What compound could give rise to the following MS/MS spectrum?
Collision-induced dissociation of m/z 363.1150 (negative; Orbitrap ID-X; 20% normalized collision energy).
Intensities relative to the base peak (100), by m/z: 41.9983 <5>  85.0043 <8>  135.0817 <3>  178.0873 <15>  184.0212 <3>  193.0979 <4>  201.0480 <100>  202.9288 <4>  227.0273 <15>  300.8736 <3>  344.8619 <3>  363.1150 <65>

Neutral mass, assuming [M-H]-: 363.1150 + 1.0073 = 364.1223 Da.
Accurate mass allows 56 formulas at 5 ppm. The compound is C18H18F2N2O4 (-3.3 ppm, 10 rings plus double bonds).
Diagnostic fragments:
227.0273 C9H5F2N2O3-, loss of C9H12O
201.0480 C8H7F2N2O2-, loss of C10H10O2
193.0979 C10H13N2O2-, loss of C8H4F2O2
184.0212 C8H4F2NO2-, loss of C10H13NO2
178.0873 C10H12NO2-, loss of C8H5F2NO2
85.0043 C2HN2O2-, loss of C16H16F2O2
41.9983 CNO-, loss of C17H17F2NO3; cyanate
Putative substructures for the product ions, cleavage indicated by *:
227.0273 *C(=O)NNC(=O)C(O)c1cc(F)cc(F)c1
201.0480 *NNC(=O)C(O)c1cc(F)cc(F)c1
193.0979 *NNC(=O)c1ccc(O)c(C)c1CC
184.0212 *NC(=O)C(O)c1cc(F)cc(F)c1
Final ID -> CCc1c(C(=O)NNC(=O)C(O)c2cc(F)cc(F)c2)ccc(O)c1C | C18H18F2N2O4
Mirror-image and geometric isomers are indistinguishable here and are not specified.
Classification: Benzene and substituted derivatives / Phenylacetamides
